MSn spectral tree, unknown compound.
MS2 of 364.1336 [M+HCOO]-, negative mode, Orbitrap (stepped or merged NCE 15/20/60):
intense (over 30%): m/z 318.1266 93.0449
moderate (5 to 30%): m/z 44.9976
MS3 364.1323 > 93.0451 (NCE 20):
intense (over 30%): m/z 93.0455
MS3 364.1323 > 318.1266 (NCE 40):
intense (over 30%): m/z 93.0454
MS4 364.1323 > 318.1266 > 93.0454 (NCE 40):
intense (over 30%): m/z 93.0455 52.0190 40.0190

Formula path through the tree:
C17H22N3O4S- -(C12H17NO4S)-> C5H5N2-
C17H22N3O4S- -(CH2O2)-> C16H20N3O2S- -(C11H15NO2S)-> C5H5N2-
- Candidate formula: C16H21N3O2S
- Compound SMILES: CC(C)(C)c1ccc(S(=O)(=O)N2CCc3nc[nH]c3C2)cc1
